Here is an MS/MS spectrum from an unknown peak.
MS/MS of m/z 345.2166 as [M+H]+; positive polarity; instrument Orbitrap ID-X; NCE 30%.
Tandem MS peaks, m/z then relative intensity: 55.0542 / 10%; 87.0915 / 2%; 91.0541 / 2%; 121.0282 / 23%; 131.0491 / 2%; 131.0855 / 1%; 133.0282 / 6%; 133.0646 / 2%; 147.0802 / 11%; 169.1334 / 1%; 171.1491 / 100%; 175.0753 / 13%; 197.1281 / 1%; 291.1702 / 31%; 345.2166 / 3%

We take [M+H]+, so the intact neutral weighs 345.2166 - 1.0073 = 344.2093 Da.
My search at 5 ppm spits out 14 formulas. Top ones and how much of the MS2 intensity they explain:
C14H29N6O2P +1.1 ppm, 75%
C20H28N2O3 -1.9 ppm, 100%
C11H30FN6O3P -2.3 ppm, 77%
C13H25FN8O2 +2.5 ppm, 75%
C13H28N8OS -3.9 ppm, 78%
Assigned: C20H28N2O3; ppm error -1.9; rings + double bonds 8.
Can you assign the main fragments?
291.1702 C16H23N2O3+, loss of C4H6
175.0753 C11H11O2+, loss of C9H18N2O
171.1491 C9H19N2O+, loss of C11H10O2
147.0802 C10H11O+, loss of C10H18N2O2
121.0282 C7H5O2+, loss of C13H24N2O
For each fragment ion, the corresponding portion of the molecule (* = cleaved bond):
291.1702 *Oc1ccccc1C(=O)N1CCN(C2CCOCC2)CC1
175.0753 *C(=O)c1ccccc1OCC1CC1
171.1491 *N1CCN(C2CCOCC2)CC1
147.0802 *c1ccccc1OCC1CC1
Note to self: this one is O=C(c1ccccc1OCC1CC1)N1CCN(C2CCOCC2)CC1, C20H28N2O3.
